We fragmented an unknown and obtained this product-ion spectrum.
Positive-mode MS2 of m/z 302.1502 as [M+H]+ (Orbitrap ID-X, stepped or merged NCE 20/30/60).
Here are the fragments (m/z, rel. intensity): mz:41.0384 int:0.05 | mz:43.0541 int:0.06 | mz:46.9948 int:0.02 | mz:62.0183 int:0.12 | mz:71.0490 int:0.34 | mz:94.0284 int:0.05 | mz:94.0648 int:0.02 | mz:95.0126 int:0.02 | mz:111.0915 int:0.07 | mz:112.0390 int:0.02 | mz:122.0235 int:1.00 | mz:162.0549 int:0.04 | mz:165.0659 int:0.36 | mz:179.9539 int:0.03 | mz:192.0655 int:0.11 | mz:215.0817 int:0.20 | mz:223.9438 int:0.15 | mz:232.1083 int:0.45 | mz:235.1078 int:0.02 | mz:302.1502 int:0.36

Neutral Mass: 301.1426
Precursor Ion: C16H20N3O3+
Fragments: 232.1083 C12H14N3O2+, 165.0659 C8H9N2O2+, 122.0235 C6H4NO2+
Formula: C16H19N3O3
Rdbe: 9
Groups: amide; pyridine
Smiles: O=C(NCCn1cccc1)c1ccc(OC2CCOC2)nc1
